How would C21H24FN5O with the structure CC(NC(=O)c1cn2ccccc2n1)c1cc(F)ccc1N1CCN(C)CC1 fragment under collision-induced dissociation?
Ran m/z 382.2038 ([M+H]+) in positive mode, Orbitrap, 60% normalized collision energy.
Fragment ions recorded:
(206.122, 16)
(192.106, 3)
(178.103, 29)
(164.087, 5)
(163.079, 14)
(163.050, 48)
(162.071, 12)
(158.096, 3)
(150.071, 17)
(149.064, 10)
(148.056, 9)
(145.040, 2)
(136.056, 14)
(135.048, 2)
(70.065, 100)
(42.034, 14)
